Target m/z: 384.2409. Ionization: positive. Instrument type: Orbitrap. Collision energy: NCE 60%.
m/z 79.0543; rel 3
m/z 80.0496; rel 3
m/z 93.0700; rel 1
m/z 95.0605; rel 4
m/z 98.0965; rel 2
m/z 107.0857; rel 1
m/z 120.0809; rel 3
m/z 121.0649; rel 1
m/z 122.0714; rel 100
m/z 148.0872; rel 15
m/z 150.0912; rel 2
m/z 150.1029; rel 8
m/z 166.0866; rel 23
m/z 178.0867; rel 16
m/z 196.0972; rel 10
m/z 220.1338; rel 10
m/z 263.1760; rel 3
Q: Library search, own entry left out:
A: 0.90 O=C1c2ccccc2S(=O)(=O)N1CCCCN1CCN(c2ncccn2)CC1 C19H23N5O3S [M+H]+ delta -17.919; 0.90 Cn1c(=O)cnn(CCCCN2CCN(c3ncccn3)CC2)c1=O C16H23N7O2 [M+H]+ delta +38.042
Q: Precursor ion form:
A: [M+H]+
Q: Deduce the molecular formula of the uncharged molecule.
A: C21H29N5O2
Q: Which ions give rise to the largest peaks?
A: 220.1338 C13H18NO2+; 178.0867 C10H12NO2+; 166.0866 C9H12NO2+; 150.1029 C8H12N3+; 148.0872 C8H10N3+; 122.0714 C6H8N3+; 95.0605 C5H7N2+; 80.0496 C5H6N+
